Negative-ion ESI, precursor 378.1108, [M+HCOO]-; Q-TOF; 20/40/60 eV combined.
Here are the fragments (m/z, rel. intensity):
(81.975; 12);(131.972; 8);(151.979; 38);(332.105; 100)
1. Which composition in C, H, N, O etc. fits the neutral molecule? C14H18F3N3OS
2. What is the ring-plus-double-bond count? 6
3. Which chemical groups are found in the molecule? urea; piperidine; thiazole; trifluoromethyl
4. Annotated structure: O=C(NCc1nc(C(F)(F)F)cs1)N1CCCC2CCCC21
5. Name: N-{[4-(trifluoromethyl)-1,3-thiazol-2-yl]methyl}-octahydro-1H-cyclopenta[b]pyridine-1-carboxamide
